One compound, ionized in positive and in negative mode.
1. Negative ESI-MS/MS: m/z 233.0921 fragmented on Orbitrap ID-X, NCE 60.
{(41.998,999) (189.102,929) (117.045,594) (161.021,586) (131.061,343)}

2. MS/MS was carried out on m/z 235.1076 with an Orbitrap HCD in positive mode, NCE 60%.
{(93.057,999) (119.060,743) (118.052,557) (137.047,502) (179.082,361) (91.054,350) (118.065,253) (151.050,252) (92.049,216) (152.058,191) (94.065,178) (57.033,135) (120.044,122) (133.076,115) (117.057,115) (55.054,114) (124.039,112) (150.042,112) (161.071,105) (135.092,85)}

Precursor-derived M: 234.0994 from 233.0921 as [M-H]-; 234.1003 from 235.1076 as [M+H]+.
- Candidate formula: C12H14N2O3
- Assign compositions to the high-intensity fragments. from the [M-H]- precursor, 189.102 C11H13N2O-; 131.061 C8H7N2-; 117.045 C7H5N2-; 41.998 CNO-
- SMILES: CC1Nc2ccc(C(=O)O)cc2NC(=O)C1C
